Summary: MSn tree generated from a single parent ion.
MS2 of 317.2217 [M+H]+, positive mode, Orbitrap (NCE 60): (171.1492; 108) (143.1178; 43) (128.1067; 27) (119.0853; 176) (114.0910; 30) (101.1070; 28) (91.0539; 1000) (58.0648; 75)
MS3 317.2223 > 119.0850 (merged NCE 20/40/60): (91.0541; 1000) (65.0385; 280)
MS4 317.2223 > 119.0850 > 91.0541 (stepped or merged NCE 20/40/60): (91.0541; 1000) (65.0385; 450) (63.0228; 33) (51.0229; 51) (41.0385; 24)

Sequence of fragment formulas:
C19H29N2O2+ -(C10H18N2O2)-> C9H11+ -(C2H4)-> C7H7+
Question: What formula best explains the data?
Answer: C19H28N2O2
Question: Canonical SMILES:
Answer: CCC(C(=O)N1CCCN(C2CCOC2)CC1)c1ccccc1
